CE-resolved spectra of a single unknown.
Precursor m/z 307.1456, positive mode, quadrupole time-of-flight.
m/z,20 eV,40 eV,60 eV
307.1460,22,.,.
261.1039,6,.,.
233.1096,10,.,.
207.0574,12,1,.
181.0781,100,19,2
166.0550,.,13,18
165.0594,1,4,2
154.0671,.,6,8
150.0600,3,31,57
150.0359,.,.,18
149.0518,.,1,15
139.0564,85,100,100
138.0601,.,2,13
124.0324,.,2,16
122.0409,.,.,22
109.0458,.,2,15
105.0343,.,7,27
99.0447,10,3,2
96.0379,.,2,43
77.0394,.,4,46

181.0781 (C9H10FN2O+) rules the low-energy spectrum, and 139.0564 (C8H8FO+) rules the high-energy one.
adduct: [M+H]+
formula: C16H19FN2O3
smiles: CCOC1CC(c2nc(Cc3ccc(OC)c(F)c3)no2)C1
